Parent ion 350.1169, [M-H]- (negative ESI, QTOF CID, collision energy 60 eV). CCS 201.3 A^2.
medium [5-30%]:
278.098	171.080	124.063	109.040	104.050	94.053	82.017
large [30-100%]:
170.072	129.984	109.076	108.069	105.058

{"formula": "C16H21N3O4S", "smiles": "Cc1ccc(N(CCC(=O)O)S(=O)(=O)c2cn(C(C)C)cn2)cc1"}
